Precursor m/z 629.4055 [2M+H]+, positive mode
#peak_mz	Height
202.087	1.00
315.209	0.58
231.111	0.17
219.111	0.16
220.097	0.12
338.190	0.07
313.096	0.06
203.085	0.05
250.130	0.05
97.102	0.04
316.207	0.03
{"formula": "C19H26N2O2", "fragments": "315.209 C19H27N2O2+; 231.111 C13H15N2O2+; 202.087 C12H12NO2+", "smiles": "CC(C)C1(CNC(=O)c2cccc(CN3CCCC3=O)c2)CC1", "name": "3-[(2-oxopyrrolidin-1-yl)methyl]-N-{[1-(propan-2-yl)cyclopropyl]methyl}benzamide", "instrument": "Bruker timsTOF Pro 2", "collision_energy": "40 eV", "ccs": "248.2"}
